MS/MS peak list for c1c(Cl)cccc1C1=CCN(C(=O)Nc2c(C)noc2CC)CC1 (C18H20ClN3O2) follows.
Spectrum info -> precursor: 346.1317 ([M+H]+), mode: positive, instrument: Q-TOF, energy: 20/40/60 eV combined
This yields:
Large [above 30% of base peak]: m/z 141.071 [C11H9+], 142.078 [C11H10+], 177.048 [C11H10Cl+], 220.053 [C12H11ClNO+]
Medium [5-30%]: m/z 115.055 [C9H7+], 127.055 [C10H7+], 128.063 [C10H8+], 162.024 [C10H7Cl+], 163.032 [C10H8Cl+], 191.027 [C11H8ClO+], 346.133 [C18H21ClN3O2+]
Collision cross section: 190.9
